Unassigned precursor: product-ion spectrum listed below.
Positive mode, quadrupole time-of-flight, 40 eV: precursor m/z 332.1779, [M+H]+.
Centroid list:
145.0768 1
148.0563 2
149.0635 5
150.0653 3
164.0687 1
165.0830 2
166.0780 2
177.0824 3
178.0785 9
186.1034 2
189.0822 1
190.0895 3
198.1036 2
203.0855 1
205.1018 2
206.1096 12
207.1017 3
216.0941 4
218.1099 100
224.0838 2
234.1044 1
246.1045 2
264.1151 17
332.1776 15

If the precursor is [M+H]+, then M = 332.1779 - 1.0073 = 331.1706 Da.
Formula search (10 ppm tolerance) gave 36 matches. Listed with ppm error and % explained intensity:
C19H26NO2P +1.5 ppm, 90%
C18H22FN3O2 +3.1 ppm, 98%
C8H20F3N9O2 +4.3 ppm, 96%
C11H19F2N9O +7.7 ppm, 97%
Selected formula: C18H22FN3O2 (error +3.1 ppm, RDBE 9).
Product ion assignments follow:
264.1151 C13H15FN3O2+, loss of C5H8
218.1099 C12H13FN3+, loss of C6H10O2
216.0941 C12H11FN3+, loss of C6H12O2
206.1096 C11H13FN3+, loss of C7H10O2
177.0824 C10H10FN2+, loss of C8H13NO2
149.0635 C9H8FN+, loss of C9H15N2O2
Formula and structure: C18H22FN3O2; Cc1cc(C)n(-c2ccc(NC(=O)COC3CCCC3)cc2F)n1
Closely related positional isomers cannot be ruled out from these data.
